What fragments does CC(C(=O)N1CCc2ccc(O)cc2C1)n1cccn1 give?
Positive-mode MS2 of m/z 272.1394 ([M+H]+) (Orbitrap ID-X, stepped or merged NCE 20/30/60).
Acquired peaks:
#Peak m/z	INTENSITY	assignment
148.076	100	C9H10NO+
95.060	81	C5H7N2+
272.140	79	C15H18N3O2+
176.107	28	C11H14NO+
68.049	12	C4H6N+
146.060	10	C9H8NO+
121.065	10	C8H9O+
69.044	6	C3H5N2+
133.052	6	C8H7NO+
150.091	6	C9H12NO+
105.070	6	C8H9+
133.065	4	C9H9O+
131.049	4	C9H7O+
204.102	3	C12H14NO2+
120.081	3	C8H10N+
103.054	3	C8H7+
